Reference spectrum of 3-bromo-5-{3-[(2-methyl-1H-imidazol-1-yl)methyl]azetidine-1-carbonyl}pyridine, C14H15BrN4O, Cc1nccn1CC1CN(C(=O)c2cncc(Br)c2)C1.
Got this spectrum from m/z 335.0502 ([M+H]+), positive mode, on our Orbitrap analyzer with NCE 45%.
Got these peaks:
(82.0650 0.05), (83.0602 0.19), (94.0650 0.05), (95.0602 0.07), (123.0915 0.57), (135.0916 0.04), (155.9443 0.13), (173.9549 0.15), (183.9392 1.00), (335.0502 0.18)
